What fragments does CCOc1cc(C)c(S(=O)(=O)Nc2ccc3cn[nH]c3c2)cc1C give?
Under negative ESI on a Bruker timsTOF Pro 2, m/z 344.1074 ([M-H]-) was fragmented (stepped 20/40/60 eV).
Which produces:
TALL: m/z 344.108 251.107
MEDIUM: m/z 236.084 250.099 116.026
SHORT: m/z 211.088 130.041 209.072 223.088 146.061 131.049 210.081 221.059 235.076 135.045
